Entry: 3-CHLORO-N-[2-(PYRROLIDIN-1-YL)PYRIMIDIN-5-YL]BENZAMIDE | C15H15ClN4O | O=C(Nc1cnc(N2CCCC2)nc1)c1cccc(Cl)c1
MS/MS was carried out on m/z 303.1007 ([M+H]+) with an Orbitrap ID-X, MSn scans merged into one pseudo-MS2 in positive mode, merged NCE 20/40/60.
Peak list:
42.0338 3 C2H4N+
51.0229 2 C4H3+
55.0540 3 C4H7+
69.0446 3
74.0150 7 C6H2+
75.0228 35 C6H3+
84.9838 3
94.0412 2
110.9995 6 C6H4Cl+
124.0503 15 C5H6N3O+
129.0100 17
138.1024 4
138.9943 34 C7H4ClO+
139.0055 24
164.0817 5
261.0536 26 C12H10ClN4O+
301.0851 8
303.1007 100 C15H16ClN4O+
